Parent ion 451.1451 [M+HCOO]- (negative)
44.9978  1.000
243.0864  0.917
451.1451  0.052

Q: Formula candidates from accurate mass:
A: C11H27N4O10P (+1.0 ppm), C17H26O11 (-1.5 ppm), C20H29Cl2FO3 (-2.2 ppm), C12H28FN4O6PS (+4.4 ppm); 81 CHNOPSFCl formulas within 5 ppm
Q: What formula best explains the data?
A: C17H26O11
Q: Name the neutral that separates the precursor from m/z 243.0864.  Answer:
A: C7H12O7
Q: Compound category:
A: Terpene glycosides
Q: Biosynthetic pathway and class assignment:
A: Terpenoids > Monoterpenoids
Q: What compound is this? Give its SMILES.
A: COC(=O)C1=COC(OC2OC(CO)C(O)C(O)C2O)C2C(C)C(O)C(O)C12
Q: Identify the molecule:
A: 6beta-hydroxyloganin
Q: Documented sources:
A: Nyctanthes arbor-tristis, Citharexylum spinosum, Citharexylum fruticosum, Citharexylum flexuosum and 1 more
Q: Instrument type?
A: Orbitrap ID-X
Q: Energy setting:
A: 20% (normalized)
